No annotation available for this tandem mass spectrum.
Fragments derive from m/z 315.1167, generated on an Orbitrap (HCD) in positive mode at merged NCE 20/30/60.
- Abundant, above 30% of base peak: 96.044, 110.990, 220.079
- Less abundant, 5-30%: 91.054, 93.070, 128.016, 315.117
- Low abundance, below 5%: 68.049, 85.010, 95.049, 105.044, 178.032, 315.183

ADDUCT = [M+H]+
NEUTRAL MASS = 314.1089
FORMULA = C17H18N2O2S
RDBE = 10
SMILES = O=C(c1ccsc1)N1C2CCC1CC(Oc1cccnc1)C2
